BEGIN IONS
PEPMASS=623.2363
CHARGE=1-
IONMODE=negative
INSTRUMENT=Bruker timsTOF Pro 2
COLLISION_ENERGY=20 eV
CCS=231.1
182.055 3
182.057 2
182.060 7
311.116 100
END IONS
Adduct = [2M-H]-
Formula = C16H16N4O3
Fragments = 311.116 C16H15N4O3-; 182.060 C12H8NO-
Groups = ester; amide; methoxy; benzene ring; indole; pyrazole
Smiles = COC(=O)C(Cc1c[nH]c2ccccc12)NC(=O)c1cc[nH]n1
